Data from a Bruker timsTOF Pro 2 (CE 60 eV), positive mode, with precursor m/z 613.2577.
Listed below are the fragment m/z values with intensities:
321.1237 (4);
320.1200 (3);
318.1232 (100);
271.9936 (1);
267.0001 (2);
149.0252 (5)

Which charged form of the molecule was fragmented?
[2M+Na]+
Which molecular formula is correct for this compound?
C16H22ClNO2
Which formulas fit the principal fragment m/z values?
318.1232 C16H22ClNNaO2+
Sum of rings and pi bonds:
6
